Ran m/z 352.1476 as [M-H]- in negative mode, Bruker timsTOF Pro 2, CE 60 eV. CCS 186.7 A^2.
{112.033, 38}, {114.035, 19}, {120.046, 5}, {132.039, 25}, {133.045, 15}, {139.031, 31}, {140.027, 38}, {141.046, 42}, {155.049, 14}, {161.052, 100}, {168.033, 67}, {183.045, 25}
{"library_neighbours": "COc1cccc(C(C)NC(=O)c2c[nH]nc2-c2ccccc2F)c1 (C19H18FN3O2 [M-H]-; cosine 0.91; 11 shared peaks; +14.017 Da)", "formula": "C20H20FN3O2", "fragments": "168.033 C10H4N2O-, 161.052 C9H6FN2-, 141.046 C9H5N2-, 114.035 C8H4N-", "smiles": "CCOc1cccc(C(C)NC(=O)c2c[nH]nc2-c2ccccc2F)c1"}
